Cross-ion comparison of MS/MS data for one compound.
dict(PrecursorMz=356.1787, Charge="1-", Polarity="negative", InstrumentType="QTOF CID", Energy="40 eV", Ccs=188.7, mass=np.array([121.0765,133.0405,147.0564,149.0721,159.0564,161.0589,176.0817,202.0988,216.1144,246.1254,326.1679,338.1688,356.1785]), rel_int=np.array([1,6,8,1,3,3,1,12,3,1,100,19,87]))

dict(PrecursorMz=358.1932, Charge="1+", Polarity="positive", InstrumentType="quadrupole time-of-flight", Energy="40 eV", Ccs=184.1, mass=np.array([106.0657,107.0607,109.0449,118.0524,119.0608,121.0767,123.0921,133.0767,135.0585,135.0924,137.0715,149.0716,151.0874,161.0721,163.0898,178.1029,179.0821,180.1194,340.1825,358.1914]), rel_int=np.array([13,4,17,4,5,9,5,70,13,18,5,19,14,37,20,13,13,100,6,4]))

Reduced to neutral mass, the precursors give 357.1860 from 356.1787 as [M-H]-; 357.1859 from 358.1932 as [M+H]+.
Formula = C20H24FN3O2
Fragments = from the [M-H]- precursor, 338.1688 C20H21FN3O-, 326.1679 C19H21FN3O-, 202.0988 C11H12N3O-, 147.0564 C8H7N2O-, 133.0405 C7H5N2O-
Smiles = O=C(c1c[nH]nc1C1CCOCC1)N1CCC(Cc2ccc(F)cc2)C1
